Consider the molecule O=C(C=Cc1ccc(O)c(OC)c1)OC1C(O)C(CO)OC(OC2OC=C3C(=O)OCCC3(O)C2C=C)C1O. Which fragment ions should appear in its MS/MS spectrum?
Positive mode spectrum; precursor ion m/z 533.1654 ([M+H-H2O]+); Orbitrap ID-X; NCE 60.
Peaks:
177.055, 72 [C10H9O3+] / 149.060, 11 [C9H9O2+] / 147.044, 6 [C9H7O2+] / 145.028, 100 [C9H5O2+] / 117.033, 22 [C8H5O+] / 97.028, 11 [C5H5O2+] / 89.038, 5 [C7H5+] / 85.028, 4 [C4H5O2+]
